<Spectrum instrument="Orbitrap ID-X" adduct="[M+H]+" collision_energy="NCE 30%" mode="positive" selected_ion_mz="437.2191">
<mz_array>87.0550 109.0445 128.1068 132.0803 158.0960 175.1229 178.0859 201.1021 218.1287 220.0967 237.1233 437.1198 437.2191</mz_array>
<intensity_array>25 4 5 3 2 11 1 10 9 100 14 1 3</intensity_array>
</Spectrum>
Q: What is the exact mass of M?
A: 436.2111
Q: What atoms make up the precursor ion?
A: C24H29N4O4+
Q: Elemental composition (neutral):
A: C24H28N4O4
Q: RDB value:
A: 13
Q: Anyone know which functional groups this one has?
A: lactam, methoxy, urea, benzene ring, indole
Q: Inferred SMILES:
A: O=C1CC(NC(=O)NCCn2c(C)cc3ccccc32)CN1c1ccc(OC)c(OC)c1
